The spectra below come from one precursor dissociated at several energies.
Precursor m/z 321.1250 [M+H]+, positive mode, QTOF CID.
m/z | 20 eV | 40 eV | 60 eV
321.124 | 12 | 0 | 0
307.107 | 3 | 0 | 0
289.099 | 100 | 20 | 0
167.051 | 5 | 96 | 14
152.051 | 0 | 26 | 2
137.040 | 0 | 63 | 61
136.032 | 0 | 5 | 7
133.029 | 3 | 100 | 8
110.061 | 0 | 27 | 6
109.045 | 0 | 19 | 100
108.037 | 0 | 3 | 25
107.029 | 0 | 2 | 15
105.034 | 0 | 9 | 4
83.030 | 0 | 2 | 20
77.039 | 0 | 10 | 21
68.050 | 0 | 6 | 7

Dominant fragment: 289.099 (C15H14FN2O3+) at low energy, 109.045 (C7H6F+) at high energy.
Which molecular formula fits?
C16H17FN2O4
In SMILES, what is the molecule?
COC(=O)c1ccc(F)c(CNC(=O)Cc2c(C)noc2C)c1
